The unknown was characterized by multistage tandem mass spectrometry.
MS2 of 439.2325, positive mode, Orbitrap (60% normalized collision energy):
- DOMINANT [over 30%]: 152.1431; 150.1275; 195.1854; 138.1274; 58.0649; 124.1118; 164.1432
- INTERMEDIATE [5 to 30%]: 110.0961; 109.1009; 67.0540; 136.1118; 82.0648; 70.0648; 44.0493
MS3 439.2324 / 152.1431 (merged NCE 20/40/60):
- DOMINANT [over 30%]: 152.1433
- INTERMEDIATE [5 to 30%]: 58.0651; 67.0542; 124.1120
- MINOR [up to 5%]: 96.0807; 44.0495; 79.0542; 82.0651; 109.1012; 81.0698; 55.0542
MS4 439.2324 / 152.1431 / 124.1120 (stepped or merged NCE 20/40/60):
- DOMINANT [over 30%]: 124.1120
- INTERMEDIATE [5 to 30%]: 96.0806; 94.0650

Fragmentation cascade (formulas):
C22H30F3N4O2+, minus C12H12F3N3O2 gives C10H18N+, minus C2H4 gives C8H14N+
Question: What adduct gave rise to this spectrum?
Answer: [M+H]+
Question: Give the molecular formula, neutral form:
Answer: C22H29F3N4O2
Question: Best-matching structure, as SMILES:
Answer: C1CC2(CCCN(C(C)C(=O)N3CC(=O)Nc4cc(C(F)(F)F)ccc43)C2)CCN1C
